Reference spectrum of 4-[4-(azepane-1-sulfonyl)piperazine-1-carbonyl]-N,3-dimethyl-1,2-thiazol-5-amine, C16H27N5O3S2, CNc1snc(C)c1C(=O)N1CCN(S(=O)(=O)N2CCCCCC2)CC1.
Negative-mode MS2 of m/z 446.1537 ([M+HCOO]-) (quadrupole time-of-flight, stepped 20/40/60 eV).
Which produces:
high (> 30 %): [400.149]
mid (5–30 %): [127.034,177.070,196.055,208.054,246.129,301.044]
low (≤ 5 %): [80.965,221.087,237.083]
Collision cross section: 198.8
